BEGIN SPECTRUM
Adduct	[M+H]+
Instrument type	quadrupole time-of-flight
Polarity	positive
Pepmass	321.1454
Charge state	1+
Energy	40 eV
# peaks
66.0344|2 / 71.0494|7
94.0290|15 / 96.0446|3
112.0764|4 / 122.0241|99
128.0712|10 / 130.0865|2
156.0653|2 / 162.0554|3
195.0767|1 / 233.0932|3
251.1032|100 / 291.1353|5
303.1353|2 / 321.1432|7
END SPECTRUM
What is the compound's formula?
C16H20N2O5
Structure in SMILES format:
O=C(c1ccnc(OC2CCOC2)c1)N1CC2COCC(C1)O2
